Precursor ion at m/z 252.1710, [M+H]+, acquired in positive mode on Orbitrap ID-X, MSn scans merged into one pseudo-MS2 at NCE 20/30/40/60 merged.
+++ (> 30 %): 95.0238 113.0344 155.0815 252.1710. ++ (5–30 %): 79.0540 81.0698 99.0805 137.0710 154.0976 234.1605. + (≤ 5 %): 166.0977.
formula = C13H21N3O2
smiles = CC(C)n1ccc(C(=O)NCC2CCCCO2)n1
